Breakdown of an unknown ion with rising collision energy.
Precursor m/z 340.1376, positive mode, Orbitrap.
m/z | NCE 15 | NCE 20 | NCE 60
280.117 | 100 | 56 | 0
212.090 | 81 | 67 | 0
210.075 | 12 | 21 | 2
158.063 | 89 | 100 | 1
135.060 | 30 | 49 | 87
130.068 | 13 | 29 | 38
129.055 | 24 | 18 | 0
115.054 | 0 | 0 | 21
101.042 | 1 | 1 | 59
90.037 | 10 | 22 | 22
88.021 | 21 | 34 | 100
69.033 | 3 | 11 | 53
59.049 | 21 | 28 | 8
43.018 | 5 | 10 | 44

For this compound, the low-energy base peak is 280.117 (C15H19FNOS+) and the high-energy base peak is 88.021 (C3H6NS+).
Adduct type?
[M+H]+
Which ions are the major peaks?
280.117 C15H19FNOS+; 212.090 C11H15FNS+; 210.075 C11H13FNS+; 158.063 C7H12NOS+; 135.060 C9H8F+; 130.068 C6H12NS+; 129.055 C6H9O3+; 115.054 C9H7+
Molecular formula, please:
C17H22FNO3S
Assigned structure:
CC(=O)OC(C)(C)C(=O)N1CCSC(c2ccccc2F)CC1
